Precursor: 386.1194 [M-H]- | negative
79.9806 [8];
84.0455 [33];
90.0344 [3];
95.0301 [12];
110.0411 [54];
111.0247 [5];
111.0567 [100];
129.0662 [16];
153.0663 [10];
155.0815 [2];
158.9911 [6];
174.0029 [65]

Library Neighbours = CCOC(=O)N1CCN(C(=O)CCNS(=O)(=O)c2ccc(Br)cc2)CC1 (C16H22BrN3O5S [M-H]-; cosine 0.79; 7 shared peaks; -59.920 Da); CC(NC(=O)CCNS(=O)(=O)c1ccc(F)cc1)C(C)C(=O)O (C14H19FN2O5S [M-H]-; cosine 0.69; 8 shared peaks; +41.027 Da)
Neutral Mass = 387.1264
Candidate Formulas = C16H22FN3O5S (+0.7 ppm), C18H26ClNO4S (-1.1 ppm), C8H22Cl2F3N9O (-2.5 ppm); 126 CHNOPSFCl formulas within 10 ppm
Formula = C16H22FN3O5S
Smiles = CCOC(=O)N1CCN(C(=O)CCNS(=O)(=O)c2ccc(F)cc2)CC1
Name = ethyl 4-[3-(4-fluorobenzenesulfonamido)propanoyl]piperazine-1-carboxylate
Instrument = Bruker timsTOF Pro 2
Collision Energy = 60 eV
Ccs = 191.5
